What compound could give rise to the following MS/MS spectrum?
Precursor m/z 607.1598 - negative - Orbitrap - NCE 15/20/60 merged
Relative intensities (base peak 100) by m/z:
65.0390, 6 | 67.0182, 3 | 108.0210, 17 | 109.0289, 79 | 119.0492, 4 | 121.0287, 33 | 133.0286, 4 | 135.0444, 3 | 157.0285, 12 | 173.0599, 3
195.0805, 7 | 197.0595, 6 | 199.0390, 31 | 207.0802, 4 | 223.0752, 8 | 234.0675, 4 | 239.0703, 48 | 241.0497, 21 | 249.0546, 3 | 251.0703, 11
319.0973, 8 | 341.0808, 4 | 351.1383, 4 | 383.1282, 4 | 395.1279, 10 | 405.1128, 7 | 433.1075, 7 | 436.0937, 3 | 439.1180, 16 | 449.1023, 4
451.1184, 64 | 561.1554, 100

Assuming [M+HCOO]-, what neutral mass results? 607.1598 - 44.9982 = 562.1616 Da.
Even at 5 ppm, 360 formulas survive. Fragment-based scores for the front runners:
C29H26F4O7 +0.2 ppm, 81%
C31H18N10O2 +0.3 ppm, 81%
C34H26O8 -2.1 ppm, 100%
Top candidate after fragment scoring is C34H26O8 at -2.1 ppm with RDBE 22.
Diagnostic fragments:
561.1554 C34H25O8-, loss of formic acid from the adduct (CH2O2)
451.1184 C28H19O6-, loss of C7H8O4
439.1180 C27H19O6-, loss of C8H8O4
241.0497 C14H9O4-, loss of C21H18O6
239.0703 C15H11O3-, loss of C20H16O7
199.0390 C12H7O3-, loss of C23H20O7
121.0287 C7H5O2-, loss of C28H22O8
109.0289 C6H5O2-, loss of C29H22O8
108.0210 C6H4O2-, loss of C29H23O8
Fragment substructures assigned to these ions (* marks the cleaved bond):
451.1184 *C12Oc3cc(O)ccc3C3CC(C)=CC(c4c(O)cc(-c5cc6ccc(O)cc6o5)cc4O1)C32
439.1180 *C1=CC2c3c(O)cc(-c4cc5ccc(O)cc5o4)cc3OC3(*)Oc4cc(O)ccc4C(C1)C23
241.0497 *Oc1cc(-c2cc3ccc(O)cc3o2)cc(O)c1*
109.0289 *c1ccc(O)cc1O
Structure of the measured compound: Albanol A, C34H26O8, CC1=CC2c3c(O)cc(-c4cc5ccc(O)cc5o4)cc3OC3(c4ccc(O)cc4O)Oc4cc(O)ccc4C(C1)C23.
